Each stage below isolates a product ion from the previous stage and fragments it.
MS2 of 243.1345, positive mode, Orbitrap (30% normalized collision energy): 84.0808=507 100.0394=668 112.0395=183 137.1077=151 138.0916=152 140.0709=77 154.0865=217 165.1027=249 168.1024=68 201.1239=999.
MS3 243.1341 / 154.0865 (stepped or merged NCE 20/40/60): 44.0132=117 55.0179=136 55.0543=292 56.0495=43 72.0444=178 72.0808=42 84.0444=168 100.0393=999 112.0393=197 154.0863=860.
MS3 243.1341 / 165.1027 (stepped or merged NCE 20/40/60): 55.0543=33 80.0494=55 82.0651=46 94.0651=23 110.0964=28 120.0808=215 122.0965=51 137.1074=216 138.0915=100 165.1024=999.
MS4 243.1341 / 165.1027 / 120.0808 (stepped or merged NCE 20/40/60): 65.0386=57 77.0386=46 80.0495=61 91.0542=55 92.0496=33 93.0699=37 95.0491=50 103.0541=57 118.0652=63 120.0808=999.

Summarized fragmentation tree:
C11H19N2O4+, minus C3H7NO2 gives C8H12NO2+
C11H19N2O4+, minus C2H6O3 gives C9H13N2O+, minus CH3NO gives C8H10N+
ADDUCT: [M+H]+
FORMULA: C11H18N2O4
CLASS: Organic acids and derivatives > Carboxylic acids and derivatives > Carboxylic acid derivatives
NAME: UNII-73HDP58ZFK
SMILES: C1CC(=O)N(CCCCCN(O)C(C)=O)C1=O
